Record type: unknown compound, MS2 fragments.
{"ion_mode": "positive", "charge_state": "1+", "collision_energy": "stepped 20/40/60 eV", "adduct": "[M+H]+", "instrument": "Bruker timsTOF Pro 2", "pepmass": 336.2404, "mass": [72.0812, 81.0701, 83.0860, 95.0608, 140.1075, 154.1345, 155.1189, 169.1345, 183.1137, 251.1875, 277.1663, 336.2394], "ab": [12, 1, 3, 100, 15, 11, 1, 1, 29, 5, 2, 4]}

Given [M+H]+, one obtains M = 336.2404 - 1.0073 = 335.2331 Da.
Formula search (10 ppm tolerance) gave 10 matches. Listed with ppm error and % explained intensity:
C15H34N3O3P -2.0 ppm, 44%
C17H29N5O2 +3.0 ppm, 100%
C12H27F2N9 -7.8 ppm, 80%
C22H29N3 -9.0 ppm, 70%
Peak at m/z 183.1137: consistent with C9H15N2O2+ from C17H29N5O2, impossible for C12H27F2N9.
On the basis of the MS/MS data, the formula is C17H29N5O2 (+3.0 ppm; 6 rings and double bonds).
Explaining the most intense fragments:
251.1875 C13H23N4O+, loss of C4H7NO
183.1137 C9H15N2O2+, loss of C8H15N3
154.1345 C8H16N3+, loss of C9H14N2O2
140.1075 C8H14NO+, loss of C9H16N4O
95.0608 C5H7N2+, loss of C12H23N3O2
72.0812 C4H10N+, loss of C13H20N4O2
Which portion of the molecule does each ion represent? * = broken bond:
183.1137 *C(=O)NC1CCC(C(=O)NC)CC1
154.1345 *N(CCC)Cc1cnn(C)c1
140.1075 *C1CCC(C(=O)NC)CC1
95.0608 *Cc1cnn(C)c1
All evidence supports C17H29N5O2 with the connectivity n1(C)cc(CN(CCC)C(=O)NC2CCC(C(=O)NC)CC2)cn1.
